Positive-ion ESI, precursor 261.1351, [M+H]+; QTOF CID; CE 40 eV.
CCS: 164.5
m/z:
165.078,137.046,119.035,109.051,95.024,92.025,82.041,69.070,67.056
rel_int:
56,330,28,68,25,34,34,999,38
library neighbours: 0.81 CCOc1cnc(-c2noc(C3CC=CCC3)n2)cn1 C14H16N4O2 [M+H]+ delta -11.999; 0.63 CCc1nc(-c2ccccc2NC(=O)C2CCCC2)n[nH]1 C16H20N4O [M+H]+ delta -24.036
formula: C13H16N4O2
fragments: 165.078 C7H9N4O+, 137.046 C5H5N4O+, 69.070 C5H9+, 67.056 C5H7+
name: 2-(5-cyclopentyl-1,2,4-oxadiazol-3-yl)-5-ethoxypyrazine
smiles: n1c(-c2cnc(OCC)cn2)noc1C1CCCC1
